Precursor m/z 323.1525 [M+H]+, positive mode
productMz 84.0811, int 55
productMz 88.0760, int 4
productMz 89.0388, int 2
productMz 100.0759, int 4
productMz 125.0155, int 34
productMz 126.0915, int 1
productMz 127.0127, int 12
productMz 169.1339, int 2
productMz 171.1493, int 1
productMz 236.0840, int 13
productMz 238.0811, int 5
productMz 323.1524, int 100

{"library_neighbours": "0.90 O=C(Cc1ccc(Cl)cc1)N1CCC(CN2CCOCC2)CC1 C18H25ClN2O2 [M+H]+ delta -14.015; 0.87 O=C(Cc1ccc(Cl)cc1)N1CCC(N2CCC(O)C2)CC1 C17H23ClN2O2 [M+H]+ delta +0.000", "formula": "C17H23ClN2O2", "diagnostic_ions": "125.0155 = chlorobenzyl, 100.0759 = methylene-morpholinium, 84.0811 = tetrahydropyridinium (piperidine type)", "groups": "amide; tertiary amine; benzene ring; piperidine; morpholine; aryl chloride", "smiles": "O=C(Cc1ccc(Cl)cc1)N1CCC(N2CCOCC2)CC1", "instrument": "Bruker timsTOF Pro 2", "collision_energy": "stepped 20/40/60 eV", "ccs": "167.8"}
